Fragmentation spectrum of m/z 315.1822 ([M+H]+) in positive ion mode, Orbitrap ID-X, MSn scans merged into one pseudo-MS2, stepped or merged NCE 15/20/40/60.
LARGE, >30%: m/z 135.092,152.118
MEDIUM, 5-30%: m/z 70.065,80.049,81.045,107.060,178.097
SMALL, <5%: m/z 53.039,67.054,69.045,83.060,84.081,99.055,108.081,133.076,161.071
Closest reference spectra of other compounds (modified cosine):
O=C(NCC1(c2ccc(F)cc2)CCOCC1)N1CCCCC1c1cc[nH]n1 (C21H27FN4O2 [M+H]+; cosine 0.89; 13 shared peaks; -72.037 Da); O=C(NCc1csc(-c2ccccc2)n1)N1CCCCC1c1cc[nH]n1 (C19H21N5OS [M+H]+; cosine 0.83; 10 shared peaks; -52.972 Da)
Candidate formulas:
C11H28Cl2N6 (-1.0 ppm), C17H22N4O2 (+2.1 ppm), C13H27FO7 (+2.7 ppm), C16H27ClN2O2 (-3.8 ppm), C14H26ClF3N2 (+4.0 ppm); 14 CHNOPSFCl formulas within 5 ppm
Assigned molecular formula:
C17H22N4O2
The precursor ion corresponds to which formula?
C17H23N4O2+
SMILES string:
COCc1cccc(NC(=O)N2CCCCC2c2ccn[nH]2)c1
Structure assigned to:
N-[3-(methoxymethyl)phenyl]-2-(1H-pyrazol-3-yl)piperidine-1-carboxamide
